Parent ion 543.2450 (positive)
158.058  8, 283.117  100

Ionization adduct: [2M+Na]+. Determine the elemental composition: C13H16N4O2. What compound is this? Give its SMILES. Cc1cc(C)c(CNC(=O)Cn2cccn2)c(=O)[nH]1. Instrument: Bruker timsTOF Pro 2. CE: 40 eV. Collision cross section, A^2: 208.8.
